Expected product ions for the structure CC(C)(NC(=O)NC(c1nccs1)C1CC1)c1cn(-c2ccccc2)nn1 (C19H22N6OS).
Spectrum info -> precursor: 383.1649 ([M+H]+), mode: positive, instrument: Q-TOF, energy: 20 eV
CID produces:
104.0500 / 18, 138.0377 / 97 C7H8NS+, 143.0738 / 5, 155.0645 / 36 C7H11N2S+, 158.0971 / 100, 181.0439 / 3 C8H9N2OS+, 186.1034 / 29 C11H12N3+, 198.0703 / 17 C8H12N3OS+, 203.1300 / 7 C11H15N4+, 229.1090 / 5 C12H13N4O+, 383.1656 / 3 C19H23N6OS+
